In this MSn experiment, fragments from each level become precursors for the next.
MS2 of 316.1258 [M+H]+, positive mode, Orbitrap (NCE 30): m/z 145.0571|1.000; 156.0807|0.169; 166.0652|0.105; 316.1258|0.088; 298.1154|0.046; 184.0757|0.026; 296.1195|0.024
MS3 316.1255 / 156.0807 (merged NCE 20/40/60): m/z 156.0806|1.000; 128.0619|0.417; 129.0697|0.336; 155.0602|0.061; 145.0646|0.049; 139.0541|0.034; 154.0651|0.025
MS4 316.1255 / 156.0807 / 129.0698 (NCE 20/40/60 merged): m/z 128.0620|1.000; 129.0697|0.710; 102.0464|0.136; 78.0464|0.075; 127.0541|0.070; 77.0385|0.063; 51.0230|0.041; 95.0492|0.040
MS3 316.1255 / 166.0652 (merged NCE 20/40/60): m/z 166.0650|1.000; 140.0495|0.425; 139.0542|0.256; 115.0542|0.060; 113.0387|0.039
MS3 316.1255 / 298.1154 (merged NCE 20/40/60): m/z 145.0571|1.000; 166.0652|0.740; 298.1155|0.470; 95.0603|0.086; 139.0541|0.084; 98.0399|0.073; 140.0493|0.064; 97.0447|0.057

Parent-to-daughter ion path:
C17H16F2N3O+, minus C6H6F2N2O gives C11H10N+, minus CHN gives C10H9+
C17H16F2N3O+, minus C5H8F2N2O gives C12H8N+
C17H16F2N3O+, minus H2O gives C17H14F2N3+
Q: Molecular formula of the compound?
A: C17H15F2N3O
Q: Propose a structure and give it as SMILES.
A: Cc1cc(C(F)F)nn1CC(=O)Nc1cccc2ccccc12
